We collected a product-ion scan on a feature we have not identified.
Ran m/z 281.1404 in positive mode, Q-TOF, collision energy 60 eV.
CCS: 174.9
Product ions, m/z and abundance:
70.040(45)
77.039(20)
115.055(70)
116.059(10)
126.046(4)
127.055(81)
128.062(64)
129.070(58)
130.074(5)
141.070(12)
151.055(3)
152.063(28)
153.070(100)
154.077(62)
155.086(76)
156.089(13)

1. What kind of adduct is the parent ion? [M+H]+
2. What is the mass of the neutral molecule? 280.1324
3. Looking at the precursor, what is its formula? C16H17N4O+
4. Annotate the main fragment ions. 155.086 C12H11+, 153.070 C12H9+, 127.055 C10H7+
5. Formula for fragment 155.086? C12H11+
6. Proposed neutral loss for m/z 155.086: C4H6N4O
7. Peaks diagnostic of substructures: 77.039 = phenyl
8. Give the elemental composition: C16H16N4O
9. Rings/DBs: 11
10. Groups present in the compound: amide; benzene ring
11. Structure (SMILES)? c12ccccc1ccc(C(C)NC(=O)Cn1cncn1)c2
12. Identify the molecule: N-[1-(naphthalen-2-yl)ethyl]-2-(1H-1,2,4-triazol-1-yl)acetamide
